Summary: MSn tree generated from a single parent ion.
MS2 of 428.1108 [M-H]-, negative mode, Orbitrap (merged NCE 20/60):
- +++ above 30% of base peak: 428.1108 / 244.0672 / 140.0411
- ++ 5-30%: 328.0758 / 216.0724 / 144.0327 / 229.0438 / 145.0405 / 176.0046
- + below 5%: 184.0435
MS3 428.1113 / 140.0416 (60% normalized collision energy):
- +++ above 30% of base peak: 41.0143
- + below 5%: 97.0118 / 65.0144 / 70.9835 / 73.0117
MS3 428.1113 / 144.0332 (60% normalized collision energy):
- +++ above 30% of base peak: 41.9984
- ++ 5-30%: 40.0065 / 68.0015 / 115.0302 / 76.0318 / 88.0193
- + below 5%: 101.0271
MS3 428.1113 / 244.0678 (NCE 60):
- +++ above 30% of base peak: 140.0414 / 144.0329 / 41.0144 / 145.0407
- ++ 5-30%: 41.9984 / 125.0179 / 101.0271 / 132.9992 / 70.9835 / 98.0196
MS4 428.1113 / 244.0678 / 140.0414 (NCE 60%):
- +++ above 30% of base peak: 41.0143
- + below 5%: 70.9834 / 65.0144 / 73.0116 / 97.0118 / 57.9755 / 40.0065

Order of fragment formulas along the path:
C21H22N3O3S2-, minus C15H14NO3S gives C6H8N2S-
C21H22N3O3S2-, minus C8H10NO2S gives C13H12N2OS-, minus C7H4O gives C6H8N2S-
So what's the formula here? C21H23N3O3S2. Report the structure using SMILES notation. CC(C)c1csc(NC(=O)c2ccc(S(=O)(=O)N(C)Cc3ccccc3)cc2)n1.
